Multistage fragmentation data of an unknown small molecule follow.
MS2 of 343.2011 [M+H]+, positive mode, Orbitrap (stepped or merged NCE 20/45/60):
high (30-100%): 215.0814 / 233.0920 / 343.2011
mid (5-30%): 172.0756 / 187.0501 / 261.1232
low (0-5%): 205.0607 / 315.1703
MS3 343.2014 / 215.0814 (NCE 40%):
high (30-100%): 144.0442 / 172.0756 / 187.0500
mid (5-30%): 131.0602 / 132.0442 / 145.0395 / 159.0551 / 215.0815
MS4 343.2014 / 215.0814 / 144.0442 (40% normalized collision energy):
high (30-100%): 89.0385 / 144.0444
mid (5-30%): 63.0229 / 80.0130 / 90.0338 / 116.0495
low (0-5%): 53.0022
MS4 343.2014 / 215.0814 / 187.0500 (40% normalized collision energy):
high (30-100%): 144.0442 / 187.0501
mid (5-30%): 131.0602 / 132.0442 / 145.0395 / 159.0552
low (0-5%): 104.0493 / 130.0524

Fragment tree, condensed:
C20H27N2O3+, minus C8H16O gives C12H11N2O2+, minus C2H4 gives C10H7N2O2+
formula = C20H26N2O3
smiles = C1CCCC(Nc2c(C(=O)OCC)cnc3ccc(OCC)cc23)C1
